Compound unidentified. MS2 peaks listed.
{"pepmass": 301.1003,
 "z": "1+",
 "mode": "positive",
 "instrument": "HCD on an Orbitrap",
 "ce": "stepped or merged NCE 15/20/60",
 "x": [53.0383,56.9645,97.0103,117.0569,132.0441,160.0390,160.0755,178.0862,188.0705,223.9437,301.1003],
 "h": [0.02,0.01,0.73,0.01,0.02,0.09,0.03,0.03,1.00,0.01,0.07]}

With [M+H]+ as the ion type, we get M = 301.1003 - 1.0073 = 300.0930.
Candidates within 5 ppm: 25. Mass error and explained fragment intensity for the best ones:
C16H16N2O2S -0.8 ppm, 99%
C7H18FN6O2PS -1.1 ppm, 99%
C8H18ClFN6OS -1.7 ppm, 93%
C13H14F2N2O4 +2.9 ppm, 62%
C13H17FN2O3S -4.6 ppm, 99%
Rather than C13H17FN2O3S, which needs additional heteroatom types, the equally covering C16H16N2O2S is selected (-0.8 ppm, RDBE 10).
Fragment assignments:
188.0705 C11H10NO2+, loss of C5H7NS
160.0390 C9H6NO2+, loss of C7H11NS
97.0103 C5H5S+, loss of C11H12N2O2
Cleavage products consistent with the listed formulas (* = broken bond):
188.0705 *C(=O)c1ccc2c(c1)CC(=O)N2CC
160.0390 *C(=O)c1ccc2c(c1)CC(=O)N2*
97.0103 *Cc1cccs1
Confirmed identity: 1-ETHYL-2-OXO-N-[(THIOPHEN-2-YL)METHYL]-2,3-DIHYDRO-1H-INDOLE-5-CARBOXAMIDE, C16H16N2O2S, CCN1C(=O)Cc2cc(C(=O)NCc3cccs3)ccc21
